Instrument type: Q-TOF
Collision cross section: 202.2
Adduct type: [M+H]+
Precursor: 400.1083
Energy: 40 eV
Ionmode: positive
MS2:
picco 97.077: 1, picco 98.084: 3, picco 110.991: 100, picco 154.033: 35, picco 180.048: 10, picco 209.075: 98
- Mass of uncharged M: 399.1001
- What's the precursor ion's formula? C18H18N5O4S+
- Assign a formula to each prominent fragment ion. 209.075 C10H13N2OS+; 154.033 C7H8NOS+; 110.991 C5H3OS+
- Looking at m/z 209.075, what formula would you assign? C10H13N2OS+
- Determine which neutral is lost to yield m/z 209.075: C8H5N3O3
- Formula: C18H17N5O4S
- Compute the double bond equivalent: 13
- Notes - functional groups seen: amide, tertiary amine, nitro, benzene ring, piperazine, thiophene
- Proper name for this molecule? 1-{[5-(4-nitrophenyl)-1,3,4-oxadiazol-2-yl]methyl}-4-(thiophene-2-carbonyl)piperazine
- Suggested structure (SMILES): O=C(c1cccs1)N1CCN(Cc2nnc(-c3ccc([N+](=O)[O-])cc3)o2)CC1
